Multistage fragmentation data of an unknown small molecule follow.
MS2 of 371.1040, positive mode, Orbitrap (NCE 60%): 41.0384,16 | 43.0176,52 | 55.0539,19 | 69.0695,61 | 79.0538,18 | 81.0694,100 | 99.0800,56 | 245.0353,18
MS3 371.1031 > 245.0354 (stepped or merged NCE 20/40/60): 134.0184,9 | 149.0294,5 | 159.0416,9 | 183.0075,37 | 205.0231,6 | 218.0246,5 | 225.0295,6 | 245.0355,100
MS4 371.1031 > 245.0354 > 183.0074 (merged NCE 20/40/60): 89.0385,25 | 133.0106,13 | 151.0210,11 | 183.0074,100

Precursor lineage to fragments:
C17H18F3N2O2S+ -(C7H10O2)-> C10H8F3N2S+
What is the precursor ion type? [M+H]+
Q: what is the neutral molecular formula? C17H17F3N2O2S
Deduced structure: CC1(C(=O)Nc2nc(-c3cccc(C(F)(F)F)c3)cs2)CCOCC1
